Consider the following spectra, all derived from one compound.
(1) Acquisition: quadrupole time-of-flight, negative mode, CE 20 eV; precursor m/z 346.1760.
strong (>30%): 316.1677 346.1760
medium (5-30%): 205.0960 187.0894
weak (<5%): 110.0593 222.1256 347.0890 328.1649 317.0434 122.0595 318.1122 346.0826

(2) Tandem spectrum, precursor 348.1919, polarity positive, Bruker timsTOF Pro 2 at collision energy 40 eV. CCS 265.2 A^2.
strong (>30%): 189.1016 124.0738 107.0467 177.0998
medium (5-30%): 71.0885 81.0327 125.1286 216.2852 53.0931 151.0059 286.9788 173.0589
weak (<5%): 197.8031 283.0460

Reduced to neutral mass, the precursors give 347.1833 from 346.1760 as [M-H]-, 347.1846 from 348.1919 as [M+H]+.
Formula: C18H25N3O4
Fragments: from the [M+H]+ precursor, 189.1016 C11H13N2O+, 124.0738 C7H10NO+, 81.0327 C5H5O+
Smiles: O=C(CC1=CCOCC1)NCC1CC(c2nc(C3CC3)no2)CC1O
